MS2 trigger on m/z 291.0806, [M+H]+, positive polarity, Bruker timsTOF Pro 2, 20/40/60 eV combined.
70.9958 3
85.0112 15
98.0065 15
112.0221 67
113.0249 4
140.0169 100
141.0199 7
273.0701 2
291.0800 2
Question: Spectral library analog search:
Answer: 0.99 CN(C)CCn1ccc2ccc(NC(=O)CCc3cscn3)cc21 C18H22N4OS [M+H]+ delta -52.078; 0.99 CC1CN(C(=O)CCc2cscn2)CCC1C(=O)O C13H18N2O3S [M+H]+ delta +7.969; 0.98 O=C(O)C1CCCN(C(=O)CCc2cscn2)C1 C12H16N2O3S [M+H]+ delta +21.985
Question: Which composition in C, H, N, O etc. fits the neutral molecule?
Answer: C14H14N2O3S
Question: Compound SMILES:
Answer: c1(CCC(=O)Nc2ccc(C(=O)O)c(C)c2)cscn1
